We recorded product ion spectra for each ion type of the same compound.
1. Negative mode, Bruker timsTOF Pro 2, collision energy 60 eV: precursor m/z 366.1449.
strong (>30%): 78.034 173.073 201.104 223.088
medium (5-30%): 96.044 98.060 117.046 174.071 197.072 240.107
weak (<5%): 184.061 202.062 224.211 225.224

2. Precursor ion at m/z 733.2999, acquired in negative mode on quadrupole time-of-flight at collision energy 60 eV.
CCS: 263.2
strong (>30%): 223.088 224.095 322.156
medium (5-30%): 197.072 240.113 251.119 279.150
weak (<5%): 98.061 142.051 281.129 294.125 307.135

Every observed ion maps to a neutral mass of 367.1522 from 366.1449 as [M-H]-; 367.1536 from 733.2999 as [2M-H]-.
Give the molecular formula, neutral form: C20H21N3O4
Annotated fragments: from the [M-H]- precursor, 223.088 C14H11N2O-; 201.104 C12H13N2O-; 173.073 C10H9N2O-; 98.060 C5H8NO-; 78.034 C5H4N-
Proposed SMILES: CC(NC(=O)C1(C(=O)O)CCC1)c1ccc(NC(=O)c2ccncc2)cc1
